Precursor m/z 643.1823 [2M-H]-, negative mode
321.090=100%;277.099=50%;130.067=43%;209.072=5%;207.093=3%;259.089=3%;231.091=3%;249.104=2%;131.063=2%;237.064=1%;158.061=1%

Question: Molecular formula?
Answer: C18H14N2O4
Question: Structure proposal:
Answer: O=C(O)c1coc(C(=O)Nc2ccccc2Nc2ccccc2)c1
Question: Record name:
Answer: 5-{[2-(phenylamino)phenyl]carbamoyl}furan-3-carboxylic acid
Question: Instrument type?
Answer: Bruker timsTOF Pro 2
Question: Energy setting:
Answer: 20/40/60 eV combined
Question: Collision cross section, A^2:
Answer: 251.2
